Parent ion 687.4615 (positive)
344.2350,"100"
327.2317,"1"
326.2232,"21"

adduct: [2M+H]+
formula: C20H29N3O2
rdbe: 8
smiles: CC(O)(CNC(=O)NCCc1c[nH]c2ccccc12)C1CCCCC1
instrument: Bruker timsTOF Pro 2
collision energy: 20 eV
ccs: 264.9
